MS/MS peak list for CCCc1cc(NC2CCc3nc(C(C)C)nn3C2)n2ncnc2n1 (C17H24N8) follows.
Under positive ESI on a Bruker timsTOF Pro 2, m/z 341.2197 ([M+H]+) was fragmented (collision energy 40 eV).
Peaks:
strong (>30%): 164.1189 178.1097
medium (5-30%): 257.1762 137.0828 341.2204 216.1251 122.0715 149.0699 68.0497 97.0764 190.1087 149.0948
weak (<5%): 95.0608 136.0876 162.1031 324.1938
Ion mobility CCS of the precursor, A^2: 193.1
